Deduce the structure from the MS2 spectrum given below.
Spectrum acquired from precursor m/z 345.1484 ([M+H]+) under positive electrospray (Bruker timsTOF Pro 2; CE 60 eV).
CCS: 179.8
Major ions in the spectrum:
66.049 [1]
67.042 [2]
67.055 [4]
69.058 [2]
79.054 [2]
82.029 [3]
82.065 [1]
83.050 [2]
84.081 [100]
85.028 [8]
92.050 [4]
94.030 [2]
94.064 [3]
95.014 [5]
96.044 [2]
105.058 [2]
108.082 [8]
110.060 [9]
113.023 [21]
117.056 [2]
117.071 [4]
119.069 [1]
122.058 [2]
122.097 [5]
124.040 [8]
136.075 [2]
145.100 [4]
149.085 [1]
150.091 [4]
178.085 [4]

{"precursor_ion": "C15H25N2O5S+", "formula": "C15H24N2O5S", "smiles": "O=C(O)C1CC1C(=O)N1CCCC(S(=O)(=O)NC2CCCC2)C1"}
